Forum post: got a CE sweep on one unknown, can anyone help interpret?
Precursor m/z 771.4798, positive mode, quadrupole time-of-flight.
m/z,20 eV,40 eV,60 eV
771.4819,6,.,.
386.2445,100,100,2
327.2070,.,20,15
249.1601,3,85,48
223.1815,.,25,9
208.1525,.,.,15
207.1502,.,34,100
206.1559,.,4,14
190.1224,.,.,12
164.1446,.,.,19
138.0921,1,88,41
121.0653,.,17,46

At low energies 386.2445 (C22H32N3O3+) dominates the spectrum; 207.1502 (C12H19N2O+) does so at high energies.
{"adduct": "[2M+H]+", "formula": "C22H31N3O3", "smiles": "C1C2CC3CC1C(CNC(=O)NCCc1ccc(O)cc1)(NC(C)=O)C(C3)C2"}
